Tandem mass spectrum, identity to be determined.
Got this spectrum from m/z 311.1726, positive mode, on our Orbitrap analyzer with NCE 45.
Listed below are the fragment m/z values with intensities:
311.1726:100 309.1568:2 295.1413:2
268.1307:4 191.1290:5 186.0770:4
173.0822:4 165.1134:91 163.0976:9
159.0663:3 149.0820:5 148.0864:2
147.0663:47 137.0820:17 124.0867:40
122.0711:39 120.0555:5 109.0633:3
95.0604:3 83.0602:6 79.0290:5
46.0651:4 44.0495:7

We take [M+H]+, so the intact neutral weighs 311.1726 - 1.0073 = 310.1653 Da.
Within 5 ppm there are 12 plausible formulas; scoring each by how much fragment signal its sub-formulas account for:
C7H19F5N8 +0.1 ppm, 39%
C15H18N8 -0.4 ppm, 100%
C14H22N4O4 +3.9 ppm, 94%
C12H19FN8O -4.1 ppm, 96%
Note: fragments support C15H18N8 best. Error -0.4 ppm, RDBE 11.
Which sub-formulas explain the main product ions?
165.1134 C8H13N4+, loss of C7H6N4
163.0976 C8H11N4+, loss of C7H8N4
149.0820 C7H9N4+, loss of C8H10N4
147.0663 C7H7N4+, loss of C8H12N4
137.0820 C6H9N4+, loss of C9H10N4
124.0867 C6H10N3+, loss of C9H9N5
122.0711 C6H8N3+, loss of C9H11N5
83.0602 C4H7N2+, loss of C11H12N6
44.0495 C2H6N+, loss of C13H13N7
Suggested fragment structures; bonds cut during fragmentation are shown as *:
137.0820 *N(*)c1ccc(N(C)C)nn1
124.0867 *c1ccc(N(C)C)nn1
122.0711 *c1ccc(N(C)C)nn1
83.0602 *N1CCN(*)CC1
Confirmed: CN(C)c1ccc(N2CCN(c3nccnc3C#N)CC2)nn1 (C15H18N8).
